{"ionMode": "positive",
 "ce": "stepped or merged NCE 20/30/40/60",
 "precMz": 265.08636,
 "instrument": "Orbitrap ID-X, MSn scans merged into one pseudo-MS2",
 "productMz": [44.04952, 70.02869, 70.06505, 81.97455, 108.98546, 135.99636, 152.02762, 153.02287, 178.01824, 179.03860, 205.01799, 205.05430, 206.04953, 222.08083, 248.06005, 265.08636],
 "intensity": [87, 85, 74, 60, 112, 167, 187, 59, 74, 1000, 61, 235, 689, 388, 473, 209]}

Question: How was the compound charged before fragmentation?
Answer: [M+H]+
Question: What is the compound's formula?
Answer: C10H12N6OS
Question: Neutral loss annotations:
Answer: H3N (ammonia) to 248.06005, CHNO (isocyanic acid) to 222.08083
Question: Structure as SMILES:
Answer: N1(c2ncnc3scnc23)CCN(C(N)=O)CC1
